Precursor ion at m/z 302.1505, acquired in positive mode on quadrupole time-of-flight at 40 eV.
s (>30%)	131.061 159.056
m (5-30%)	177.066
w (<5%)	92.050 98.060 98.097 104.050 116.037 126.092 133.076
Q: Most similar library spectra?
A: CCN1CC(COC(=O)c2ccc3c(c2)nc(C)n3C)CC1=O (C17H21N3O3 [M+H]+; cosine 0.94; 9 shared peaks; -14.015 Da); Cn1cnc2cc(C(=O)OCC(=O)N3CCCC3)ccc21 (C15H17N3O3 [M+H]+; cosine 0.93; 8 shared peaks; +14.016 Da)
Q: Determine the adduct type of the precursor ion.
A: [M+H]+
Q: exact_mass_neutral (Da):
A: 301.1426
Q: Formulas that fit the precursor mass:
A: C16H19N3O3 (+1.9 ppm), C13H23ClF3NO (+4.0 ppm), C10H20N7O2P (+5.4 ppm); 30 CHNOPSFCl formulas within 10 ppm
Q: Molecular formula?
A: C16H19N3O3
Q: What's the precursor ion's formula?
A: C16H20N3O3+
Q: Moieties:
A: ester; lactam; benzene ring; imidazole
Q: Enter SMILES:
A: CCN1CC(COC(=O)c2ccc3c(c2)ncn3C)CC1=O
Q: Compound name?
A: (1-ethyl-5-oxopyrrolidin-3-yl)methyl 1-methyl-1H-1,3-benzodiazole-5-carboxylate
